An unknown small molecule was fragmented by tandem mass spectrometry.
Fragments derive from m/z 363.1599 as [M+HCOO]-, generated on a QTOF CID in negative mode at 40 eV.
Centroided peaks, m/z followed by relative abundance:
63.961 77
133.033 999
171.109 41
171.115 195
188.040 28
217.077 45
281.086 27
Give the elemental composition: C14H26N2O4S. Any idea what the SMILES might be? O=C(NCC1CCCCS1(=O)=O)N1CCCCC1CCO. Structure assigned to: N-[(1,1-dioxo-1lambda6-thian-2-yl)methyl]-2-(2-hydroxyethyl)piperidine-1-carboxamide.
